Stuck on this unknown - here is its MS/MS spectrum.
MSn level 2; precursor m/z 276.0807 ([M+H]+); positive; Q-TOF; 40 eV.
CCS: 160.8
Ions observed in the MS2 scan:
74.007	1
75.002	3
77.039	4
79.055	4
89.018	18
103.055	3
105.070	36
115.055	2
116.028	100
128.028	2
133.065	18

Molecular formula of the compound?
C13H13N3O2S
Which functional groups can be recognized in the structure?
amide; benzene ring
Which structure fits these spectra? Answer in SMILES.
Cc1nsc(NC(=O)C2COc3ccccc3C2)n1
